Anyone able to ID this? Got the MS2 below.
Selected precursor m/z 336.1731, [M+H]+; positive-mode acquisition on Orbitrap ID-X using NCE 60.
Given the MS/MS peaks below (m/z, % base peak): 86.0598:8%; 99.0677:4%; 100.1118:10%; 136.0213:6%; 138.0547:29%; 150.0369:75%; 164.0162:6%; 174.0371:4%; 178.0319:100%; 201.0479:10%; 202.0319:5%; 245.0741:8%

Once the [M+H]+ adduct is accounted for, M = 336.1731 - 1.0073 = 335.1658 Da.
19 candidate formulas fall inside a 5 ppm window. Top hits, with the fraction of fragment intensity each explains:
C10H22FN9OS +1.8 ppm, 48%
C17H25N3O2S -2.8 ppm, 100%
C11H24F3N3O5 -2.9 ppm, 45%
m/z 138.0547 fits C7H8NO2+ from C17H25N3O2S but has no sub-formula in C10H22FN9OS.
Best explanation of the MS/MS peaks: C17H25N3O2S (-2.8 ppm, RDBE 7).
How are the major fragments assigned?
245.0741 C13H13N2OS+, loss of C4H13NO
201.0479 C11H9N2S+, loss of C6H17NO2
178.0319 C9H8NOS+, loss of C8H18N2O
150.0369 C8H8NS+, loss of C9H18N2O2
138.0547 C7H8NO2+, loss of C10H18N2S
100.1118 C6H14N+, loss of C11H12N2O2S
86.0598 C4H8NO+, loss of C13H18N2OS
These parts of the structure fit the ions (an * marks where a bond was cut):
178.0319 *C1CSc2ccccc2NC1=O
100.1118 *CCN(CC)CC
86.0598 *CCNC(=O)C*
Our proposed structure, CCN(CC)CCNC(=O)CC1CSc2ccccc2NC1=O, matches the formula C17H25N3O2S.
